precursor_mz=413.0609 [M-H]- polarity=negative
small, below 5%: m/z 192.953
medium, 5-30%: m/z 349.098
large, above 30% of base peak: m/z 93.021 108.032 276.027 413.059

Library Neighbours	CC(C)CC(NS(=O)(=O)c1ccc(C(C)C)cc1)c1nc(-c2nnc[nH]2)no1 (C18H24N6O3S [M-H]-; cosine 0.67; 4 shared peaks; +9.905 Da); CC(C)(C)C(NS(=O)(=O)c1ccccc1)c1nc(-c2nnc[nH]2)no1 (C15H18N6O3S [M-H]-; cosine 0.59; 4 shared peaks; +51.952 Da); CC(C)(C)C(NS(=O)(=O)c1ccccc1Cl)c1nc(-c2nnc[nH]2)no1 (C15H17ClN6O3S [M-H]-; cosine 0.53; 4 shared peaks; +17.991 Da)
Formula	C15H16ClFN6O3S
Precursor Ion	C15H15ClFN6O3S-
Fragments	276.027 C11H12ClFNO2S-; 192.953 C6H3ClFO2S-; 108.032 C3H2N5-
Smiles	CC(C)CC(NS(=O)(=O)c1ccc(F)c(Cl)c1)c1nc(-c2nnc[nH]2)no1
Instrument	Bruker timsTOF Pro 2
Collision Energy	20 eV
Ccs	186.5
